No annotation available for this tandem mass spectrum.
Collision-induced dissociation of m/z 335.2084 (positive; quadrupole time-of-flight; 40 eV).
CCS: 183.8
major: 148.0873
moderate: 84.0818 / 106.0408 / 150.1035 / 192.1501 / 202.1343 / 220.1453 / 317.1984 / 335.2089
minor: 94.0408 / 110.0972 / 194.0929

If [M+H]+ is correct, the neutral compound is 335.2084 - 1.0073 = 334.2011 Da.
formula_candidates=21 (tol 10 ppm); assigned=C17H26N4O3; error=+1.9 ppm; rdbe=7
Observed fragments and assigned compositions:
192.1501 C11H18N3+, loss of C6H9NO3
150.1035 C8H12N3+, loss of C9H15NO3
148.0873 C8H10N3+, loss of C9H17NO3
106.0408 C5H4N3+, loss of C12H23NO3
84.0818 C5H10N+, loss of C12H17N3O3
Structural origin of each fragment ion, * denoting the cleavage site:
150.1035 *c1ccnc(N2CCCC2)n1
148.0873 *c1ccnc(N2CCCC2)n1
Annotation: COCC1CN(C(=O)c2ccnc(N3CCCC3)n2)CC(C)(C)O1, C17H26N4O3
